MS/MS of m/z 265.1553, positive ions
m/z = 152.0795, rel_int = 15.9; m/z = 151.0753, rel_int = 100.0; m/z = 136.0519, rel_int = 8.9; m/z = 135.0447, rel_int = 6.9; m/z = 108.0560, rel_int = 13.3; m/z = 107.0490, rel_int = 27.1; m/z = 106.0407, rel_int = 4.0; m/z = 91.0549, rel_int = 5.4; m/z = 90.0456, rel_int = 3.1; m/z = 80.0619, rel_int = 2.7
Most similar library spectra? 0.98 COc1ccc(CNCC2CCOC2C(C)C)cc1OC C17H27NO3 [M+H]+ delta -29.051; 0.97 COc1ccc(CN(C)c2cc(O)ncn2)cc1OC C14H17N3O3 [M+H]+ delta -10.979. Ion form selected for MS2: [M+H]+. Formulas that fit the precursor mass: C14H20N2O3 (+2.4 ppm), C12H22F2N2S (+3.2 ppm), C12H17FN6 (-7.0 ppm), C14H20F4 (-7.9 ppm); 12 CHNOPSFCl formulas within 10 ppm. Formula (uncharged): C14H20N2O3. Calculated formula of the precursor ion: C14H21N2O3+. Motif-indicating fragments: 107.0490 = hydroxybenzyl, 91.0549 = benzyl/tropylium. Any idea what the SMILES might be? COc1ccc(CNC(=O)NCC2CC2)cc1OC. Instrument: Bruker timsTOF Pro 2. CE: 40 eV. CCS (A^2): 163.8.
